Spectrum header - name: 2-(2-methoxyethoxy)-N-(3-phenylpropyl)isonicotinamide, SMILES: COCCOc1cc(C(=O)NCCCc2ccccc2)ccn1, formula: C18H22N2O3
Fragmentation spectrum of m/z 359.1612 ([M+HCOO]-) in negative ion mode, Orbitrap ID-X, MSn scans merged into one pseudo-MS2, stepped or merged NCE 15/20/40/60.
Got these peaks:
strong (>30%): 44.998 93.022 313.155
medium (5-30%): 94.030
weak (<5%): 92.051
